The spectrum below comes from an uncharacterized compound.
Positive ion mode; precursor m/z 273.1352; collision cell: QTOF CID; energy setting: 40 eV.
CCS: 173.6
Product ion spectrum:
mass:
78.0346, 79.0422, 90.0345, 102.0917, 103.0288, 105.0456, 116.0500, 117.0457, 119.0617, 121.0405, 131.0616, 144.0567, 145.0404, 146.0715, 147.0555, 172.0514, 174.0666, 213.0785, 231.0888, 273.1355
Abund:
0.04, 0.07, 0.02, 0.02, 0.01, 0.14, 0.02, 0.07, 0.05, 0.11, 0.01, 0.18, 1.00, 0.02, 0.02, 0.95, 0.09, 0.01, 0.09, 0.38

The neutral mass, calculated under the [M+H]+ assumption, is 273.1352 - 1.0073 = 272.1279 Da.
Within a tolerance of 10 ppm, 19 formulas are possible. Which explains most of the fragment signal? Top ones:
C6H18ClFN8O +1.1 ppm, 75%
C11H17FN4O3 -2.0 ppm, 16%
C14H16N4O2 +2.2 ppm, 100%
C9H17ClN8 +5.3 ppm, 86%
C7H21FN6S2 +9.6 ppm, 39%
Fragment-based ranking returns C14H16N4O2; error = +2.2 ppm, RDBE = 9.
MS2 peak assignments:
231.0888 C11H11N4O2+, loss of C3H6
174.0666 C9H8N3O+, loss of C5H9NO
172.0514 C9H6N3O+, loss of C5H11NO
145.0404 C8H5N2O+, loss of C6H12N2O
144.0567 C8H6N3+, loss of C6H11NO2
121.0405 C6H5N2O+, loss of C8H12N2O
79.0422 C5H5N+, loss of C9H12N3O2
So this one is (3R)-3-methyl-4-[1-(pyridin-3-yl)-1H-pyrazole-4-carbonyl]morpholine, C14H16N4O2, with SMILES N1(C(=O)c2cnn(-c3cccnc3)c2)CCOCC1C.
